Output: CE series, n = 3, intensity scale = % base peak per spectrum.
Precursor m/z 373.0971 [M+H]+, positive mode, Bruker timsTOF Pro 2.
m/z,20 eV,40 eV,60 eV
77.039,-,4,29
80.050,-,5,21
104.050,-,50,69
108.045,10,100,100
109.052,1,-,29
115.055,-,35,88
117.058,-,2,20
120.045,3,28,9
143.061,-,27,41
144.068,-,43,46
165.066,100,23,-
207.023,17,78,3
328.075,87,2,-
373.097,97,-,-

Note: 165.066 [C8H9N2O2+] is the top peak at low CE, replaced by 108.045 [C6H6NO+] once the energy is high.
- Top-ranked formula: C17H16N4O4S
- Assigned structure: NC(=O)COc1ccc(NS(=O)(=O)c2cnn(-c3ccccc3)c2)cc1
